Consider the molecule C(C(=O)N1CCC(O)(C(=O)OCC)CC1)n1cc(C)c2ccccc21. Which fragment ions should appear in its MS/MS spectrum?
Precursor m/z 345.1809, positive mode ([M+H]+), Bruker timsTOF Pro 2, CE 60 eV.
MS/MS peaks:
strong (>30%): 144.081 [C10H10N+]
medium (5-30%): 91.054 115.054 [C9H7+] 117.070 127.055 [C10H7+] 128.051 [C9H6N+] 130.066 [C9H8N+] 143.073 [C10H9N+]
weak (<5%): 77.039 [C6H5+] 103.055 117.057 [C8H7N+] 142.065 [C10H8N+]
